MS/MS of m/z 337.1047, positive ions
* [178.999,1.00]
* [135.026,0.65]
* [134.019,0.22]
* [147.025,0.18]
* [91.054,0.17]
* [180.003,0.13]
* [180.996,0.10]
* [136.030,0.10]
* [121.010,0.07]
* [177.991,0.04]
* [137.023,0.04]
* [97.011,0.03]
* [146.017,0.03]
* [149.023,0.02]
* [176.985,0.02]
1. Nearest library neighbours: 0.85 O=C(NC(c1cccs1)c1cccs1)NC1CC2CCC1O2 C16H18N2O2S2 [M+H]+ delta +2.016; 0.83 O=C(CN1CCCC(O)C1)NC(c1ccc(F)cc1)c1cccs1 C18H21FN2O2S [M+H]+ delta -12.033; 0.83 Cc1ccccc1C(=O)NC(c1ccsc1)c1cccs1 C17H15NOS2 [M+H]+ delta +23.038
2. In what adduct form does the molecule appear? [M+H]+
3. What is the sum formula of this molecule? C16H20N2O2S2
4. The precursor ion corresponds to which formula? C16H21N2O2S2+
5. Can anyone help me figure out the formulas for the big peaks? 178.999 C9H7S2+; 177.991 C9H6S2+; 97.011 C5H5S+
6. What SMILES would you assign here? O=C(NCCC1CCCO1)NC(c1cccs1)c1cccs1
7. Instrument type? Bruker timsTOF Pro 2
8. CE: 60 eV
9. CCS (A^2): 176.1
